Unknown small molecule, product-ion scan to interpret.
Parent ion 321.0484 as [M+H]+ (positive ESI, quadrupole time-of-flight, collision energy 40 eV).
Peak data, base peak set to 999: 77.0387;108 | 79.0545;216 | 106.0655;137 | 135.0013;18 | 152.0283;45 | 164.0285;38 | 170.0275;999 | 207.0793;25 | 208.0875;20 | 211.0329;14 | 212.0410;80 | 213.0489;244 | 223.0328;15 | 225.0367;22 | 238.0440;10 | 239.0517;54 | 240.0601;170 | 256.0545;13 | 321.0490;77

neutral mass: 320.0402
precursor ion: C13H13N4O2S2+
fragments: 240.0601 C13H10N3S+; 170.0275 C7H8NO2S+; 79.0545 C6H7+
diagnostic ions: 77.0387 = phenyl
formula: C13H12N4O2S2
rdbe: 10
groups: aniline nitrogen, sulfonamide, benzene ring, thiophene, pyrimidine
smiles: NS(=O)(=O)c1cccc(CNc2ncnc3ccsc23)c1
name: 3-[({thieno[3,2-d]pyrimidin-4-yl}amino)methyl]benzene-1-sulfonamide
